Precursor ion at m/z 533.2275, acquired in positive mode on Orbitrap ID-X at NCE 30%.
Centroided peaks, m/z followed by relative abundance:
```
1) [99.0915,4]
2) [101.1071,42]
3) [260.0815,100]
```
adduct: [M+H]+
candidate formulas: C24H38F5O3PS (+0.5 ppm), C29H27F3N6O (+0.7 ppm), C22H35F2N6O3PS (+1.0 ppm); 204 CHNOPSFCl formulas within 5 ppm
formula: C29H27F3N6O
precursor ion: C29H28F3N6O+
groups: amide; tertiary amine; benzene ring; pyridine; piperazine; pyrazole; trifluoromethyl
smiles: c1cc(NC(=O)c2ccc(C)c(C#Cc3cnc4[nH]ncc4c3)c2)cc(C(F)(F)F)c1CN1CCN(C)CC1
